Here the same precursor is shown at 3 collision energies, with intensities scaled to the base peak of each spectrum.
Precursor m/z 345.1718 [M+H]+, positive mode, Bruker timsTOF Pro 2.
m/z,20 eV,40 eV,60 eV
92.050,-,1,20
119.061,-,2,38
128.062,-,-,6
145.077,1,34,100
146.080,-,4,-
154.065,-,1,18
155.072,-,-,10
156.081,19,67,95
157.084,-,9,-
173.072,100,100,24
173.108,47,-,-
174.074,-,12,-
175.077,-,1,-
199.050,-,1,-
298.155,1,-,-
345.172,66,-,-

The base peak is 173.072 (C10H9N2O+) when the collision energy is low and 145.077 (C9H9N2+) when it is high.
Q: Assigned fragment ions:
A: 173.108 C11H13N2+; 173.072 C10H9N2O+; 156.081 C11H10N+; 155.072 C11H9N+; 154.065 C11H8N+; 145.077 C9H9N2+; 119.061 C7H7N2+
Q: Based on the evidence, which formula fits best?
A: C21H20N4O
Q: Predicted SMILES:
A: Cc1cccn2cc(CC(=O)NCCc3cccc4cccnc34)nc12
Q: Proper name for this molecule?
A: 2-{8-methylimidazo[1,2-a]pyridin-2-yl}-N-[2-(quinolin-8-yl)ethyl]acetamide
